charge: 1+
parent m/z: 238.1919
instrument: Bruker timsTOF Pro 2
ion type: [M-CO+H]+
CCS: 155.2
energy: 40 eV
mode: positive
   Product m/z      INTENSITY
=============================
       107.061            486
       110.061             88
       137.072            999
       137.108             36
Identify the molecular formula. C14H23N3O2
Connectivity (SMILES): CN(CCC1CCCO1)Cc1n[nH]c2c1COCC2
